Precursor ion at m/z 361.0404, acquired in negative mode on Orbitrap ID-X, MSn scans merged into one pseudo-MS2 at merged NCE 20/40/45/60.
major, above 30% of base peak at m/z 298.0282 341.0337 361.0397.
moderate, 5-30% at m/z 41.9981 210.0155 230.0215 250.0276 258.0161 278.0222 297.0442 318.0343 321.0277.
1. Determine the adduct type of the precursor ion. [M-H]-
2. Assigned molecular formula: C15H8F6N2O2
3. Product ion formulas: 341.0337 C15H6F5N2O2-, 321.0277 C15H5F4N2O2-, 297.0442 C14H6F5N2-, 258.0161 C14H3F3NO-, 41.9981 CNO-
4. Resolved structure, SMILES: C(F)(F)(F)c1ccc(O)c(-n2c(=O)[nH]c3cc(C(F)(F)F)ccc32)c1
